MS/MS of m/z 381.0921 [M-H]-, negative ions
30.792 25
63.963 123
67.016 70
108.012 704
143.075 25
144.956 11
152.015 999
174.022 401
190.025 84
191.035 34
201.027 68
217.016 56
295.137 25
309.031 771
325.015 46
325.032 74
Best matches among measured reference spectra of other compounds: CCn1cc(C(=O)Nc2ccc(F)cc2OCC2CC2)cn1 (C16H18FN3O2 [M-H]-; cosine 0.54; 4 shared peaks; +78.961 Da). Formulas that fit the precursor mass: C17H19FN2O5S (-1.3 ppm), C18H15FN6OS (-4.8 ppm), C11H17F3N8S2 (+6.3 ppm), C9H24ClFN6O3S2 (-7.9 ppm); 170 CHNOPSFCl formulas within 10 ppm. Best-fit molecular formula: C17H19FN2O5S. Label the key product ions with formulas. 174.022 C6H8NO3S-; 108.012 C2H6NO2S-; 63.963 O2S-. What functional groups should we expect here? amide, sulfonamide, benzene ring, furan, aryl fluoride. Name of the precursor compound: N-[2-(cyclopropylmethoxy)-4-fluorophenyl]-5-(dimethylsulfamoyl)furan-3-carboxamide. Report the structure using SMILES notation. CN(C)S(=O)(=O)c1cc(C(=O)Nc2ccc(F)cc2OCC2CC2)co1. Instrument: Bruker timsTOF Pro 2. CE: 40 eV. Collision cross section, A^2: 195.8.
